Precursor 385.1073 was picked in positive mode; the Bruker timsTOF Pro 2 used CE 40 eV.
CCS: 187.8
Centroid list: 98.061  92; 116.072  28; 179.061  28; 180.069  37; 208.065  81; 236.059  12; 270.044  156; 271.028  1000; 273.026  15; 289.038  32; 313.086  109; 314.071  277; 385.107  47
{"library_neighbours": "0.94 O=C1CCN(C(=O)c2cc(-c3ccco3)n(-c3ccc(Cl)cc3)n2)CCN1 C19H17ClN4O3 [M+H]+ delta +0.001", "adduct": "[M+H]+", "neutral_mass": "384.0989", "formula": "C19H17ClN4O3", "smiles": "O=C1CCN(C(=O)c2cc(-c3ccco3)n(-c3cccc(Cl)c3)n2)CCN1"}
